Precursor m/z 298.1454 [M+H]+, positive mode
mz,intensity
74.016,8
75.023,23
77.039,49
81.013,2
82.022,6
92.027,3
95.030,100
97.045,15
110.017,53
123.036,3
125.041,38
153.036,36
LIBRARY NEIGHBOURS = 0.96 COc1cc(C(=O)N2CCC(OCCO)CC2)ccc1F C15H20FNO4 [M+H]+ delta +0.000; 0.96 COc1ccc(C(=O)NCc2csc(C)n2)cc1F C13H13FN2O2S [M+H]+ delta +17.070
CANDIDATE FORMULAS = C15H20FNO4 (+1.6 ppm), C12H21F2NO5 (-2.2 ppm), C13H22F3NOS (+2.4 ppm); 26 CHNOPSFCl formulas within 10 ppm
FORMULA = C15H20FNO4
GROUPS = ester; amide; methoxy; benzene ring; aryl fluoride
SMILES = O=C(OC)C(CC(C)C)NC(=O)c1ccc(OC)c(F)c1
INSTRUMENT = Bruker timsTOF Pro 2
COLLISION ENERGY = 60 eV
CCS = 168.6
